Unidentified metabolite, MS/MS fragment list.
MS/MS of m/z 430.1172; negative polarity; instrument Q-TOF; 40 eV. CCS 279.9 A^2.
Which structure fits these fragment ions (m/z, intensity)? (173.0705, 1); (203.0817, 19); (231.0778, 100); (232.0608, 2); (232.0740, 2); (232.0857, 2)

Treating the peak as [M+Cl]- leaves a neutral of 430.1172 - 34.9694 = 395.1478 Da.
Searched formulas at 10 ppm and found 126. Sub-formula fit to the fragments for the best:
C11H19F2N9O5 +0.2 ppm, 100%
C21H21N3O5 -0.8 ppm, 100%
C16H22ClN7O3 +1.4 ppm, 100%
C15H22N7O4P +1.8 ppm, 100%
C12H23F2N9S2 -2.0 ppm, 100%
Result: C21H21N3O5 (-0.8 ppm, RDBE 13). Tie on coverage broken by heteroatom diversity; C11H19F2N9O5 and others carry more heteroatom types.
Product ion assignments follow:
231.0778 C12H11N2O3-, loss of C9H10ClNO2
203.0817 C11H11N2O2-, loss of C10H10ClNO3
Structure: O=C(Nc1cnc2c(c1)COCC2)C1CC(=O)N(c2ccc3c(c2)OCCO3)C1 (C21H21N3O5).
